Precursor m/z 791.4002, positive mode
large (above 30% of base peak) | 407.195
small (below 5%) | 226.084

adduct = [2M+Na]+
formula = C22H28N2O4
smiles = CCc1ccc(C2COCCN2C(=O)CN(CCc2ccccc2)C(C)=O)o1
instrument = Bruker timsTOF Pro 2
collision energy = 60 eV
ccs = 275.4
